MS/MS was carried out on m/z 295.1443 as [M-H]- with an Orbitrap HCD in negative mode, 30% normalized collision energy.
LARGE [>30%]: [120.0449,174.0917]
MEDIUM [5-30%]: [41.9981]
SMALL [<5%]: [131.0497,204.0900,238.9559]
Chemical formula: C18H20N2O2
Give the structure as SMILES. CCNC(=O)C(Cc1ccccc1)NC(=O)c1ccccc1
